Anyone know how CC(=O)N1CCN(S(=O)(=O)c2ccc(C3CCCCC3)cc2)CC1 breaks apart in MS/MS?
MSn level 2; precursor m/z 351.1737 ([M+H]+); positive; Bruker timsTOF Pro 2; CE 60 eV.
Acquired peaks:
- MAJOR (over 30%): 85.076 [C4H9N2+] 91.055 [C7H7+]
- MODERATE (5 to 30%): 68.050 [C4H6N+] 77.039 [C6H5+] 79.055 [C6H7+] 81.070 [C6H9+] 105.071 [C8H9+] 115.055 [C9H7+] 117.071 [C9H9+] 129.071 [C10H9+] 131.086 [C10H11+] 159.118 [C12H15+]
- MINOR (up to 5%): 65.039 67.054 [C5H7+] 144.093 [C11H12+] 187.123
CCS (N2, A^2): 191.5
